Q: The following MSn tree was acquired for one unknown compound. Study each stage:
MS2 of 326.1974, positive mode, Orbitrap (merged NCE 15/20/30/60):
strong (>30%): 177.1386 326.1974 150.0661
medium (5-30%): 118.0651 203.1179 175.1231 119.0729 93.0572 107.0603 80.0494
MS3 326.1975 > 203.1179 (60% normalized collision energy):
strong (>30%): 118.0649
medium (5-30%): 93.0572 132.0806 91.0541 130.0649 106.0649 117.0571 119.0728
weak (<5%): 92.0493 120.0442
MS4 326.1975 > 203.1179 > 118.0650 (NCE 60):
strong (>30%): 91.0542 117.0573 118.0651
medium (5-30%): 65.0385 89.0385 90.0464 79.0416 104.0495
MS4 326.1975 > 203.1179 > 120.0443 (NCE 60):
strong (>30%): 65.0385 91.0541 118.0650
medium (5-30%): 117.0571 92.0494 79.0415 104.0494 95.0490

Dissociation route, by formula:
C18H24N5O+ -(C6H9N3)-> C12H15N2O+ -(C4H7NO)-> C8H8N+
C18H24N5O+ -(C6H9N3)-> C12H15N2O+ -(C5H9N)-> C7H6NO+
1. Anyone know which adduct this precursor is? [M+H]+
2. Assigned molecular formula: C18H23N5O
3. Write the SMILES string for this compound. C1CCCCC(c2ccncc2)N1C(=O)NCc1ccnc(C)n1
